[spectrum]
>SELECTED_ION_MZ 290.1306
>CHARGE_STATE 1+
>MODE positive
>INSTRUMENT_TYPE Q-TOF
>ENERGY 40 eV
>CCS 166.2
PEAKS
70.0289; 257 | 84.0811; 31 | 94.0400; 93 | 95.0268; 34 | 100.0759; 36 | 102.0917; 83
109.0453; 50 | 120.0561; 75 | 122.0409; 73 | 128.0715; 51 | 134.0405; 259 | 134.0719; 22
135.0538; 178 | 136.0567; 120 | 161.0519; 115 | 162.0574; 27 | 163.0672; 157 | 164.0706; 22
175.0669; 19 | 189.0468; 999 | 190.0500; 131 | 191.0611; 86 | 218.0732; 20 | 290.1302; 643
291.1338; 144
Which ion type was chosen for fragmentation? [M+H]+
Anyone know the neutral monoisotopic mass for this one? 289.1227
PRECURSOR_FORMULA: C15H17FN3O2+
The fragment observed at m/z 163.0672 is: C9H8FN2+
Substructure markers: 109.0453 = fluorobenzyl, 100.0759 = methylene-morpholinium
Which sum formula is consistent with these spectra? C15H16FN3O2
Anyone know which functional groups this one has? amide, benzene ring, morpholine, imidazole, aryl fluoride
Structure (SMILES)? c1ncn(-c2ccc(F)cc2)c1C(=O)N1CCOC(C)C1
